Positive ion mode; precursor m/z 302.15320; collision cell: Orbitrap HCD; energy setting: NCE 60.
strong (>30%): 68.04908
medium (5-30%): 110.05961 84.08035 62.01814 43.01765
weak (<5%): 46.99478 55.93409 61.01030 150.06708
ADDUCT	[M+H]+
FORMULA	C13H23N3O3S
SMILES	Cc1noc(C)c1CN1CCCC(N(C)S(C)(=O)=O)C1
NAME	N-{1-[(3,5-dimethyl-1,2-oxazol-4-yl)methyl]piperidin-3-yl}-N-methylmethanesulfonamide
